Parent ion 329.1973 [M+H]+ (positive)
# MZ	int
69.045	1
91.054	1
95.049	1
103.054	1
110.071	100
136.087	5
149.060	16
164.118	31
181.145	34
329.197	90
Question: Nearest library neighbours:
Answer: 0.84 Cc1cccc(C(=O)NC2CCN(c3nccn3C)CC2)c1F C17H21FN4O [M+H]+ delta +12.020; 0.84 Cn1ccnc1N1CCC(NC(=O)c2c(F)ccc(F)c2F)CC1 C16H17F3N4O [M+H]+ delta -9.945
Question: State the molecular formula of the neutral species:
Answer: C18H24N4O2
Question: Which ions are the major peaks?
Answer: 181.145 C9H17N4+; 164.118 C9H14N3+; 110.071 C5H8N3+
Question: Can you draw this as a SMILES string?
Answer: CCc1ccc(O)c(C(=O)NC2CCN(c3nccn3C)CC2)c1
Question: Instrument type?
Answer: Orbitrap ID-X
Question: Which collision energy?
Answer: stepped or merged NCE 15/20/30/60
